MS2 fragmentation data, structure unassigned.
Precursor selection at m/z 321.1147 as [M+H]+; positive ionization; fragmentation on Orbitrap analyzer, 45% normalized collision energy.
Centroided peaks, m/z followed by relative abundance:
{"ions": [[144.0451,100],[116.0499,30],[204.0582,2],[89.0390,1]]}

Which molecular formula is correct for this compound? C18H13FN4O. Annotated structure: Cc1c(C#N)cccc1C(=O)Nc1cn[nH]c1-c1ccccc1F.
